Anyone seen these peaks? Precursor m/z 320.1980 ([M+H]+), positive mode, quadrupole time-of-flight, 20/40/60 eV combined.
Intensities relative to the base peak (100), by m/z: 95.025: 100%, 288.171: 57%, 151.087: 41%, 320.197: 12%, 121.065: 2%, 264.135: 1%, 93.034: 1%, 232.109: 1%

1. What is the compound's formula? C17H25N3O3
2. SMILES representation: n1(C(C)(C)C)cc(C(=O)NC2C3CCC(C3)C2C(=O)OC)cn1
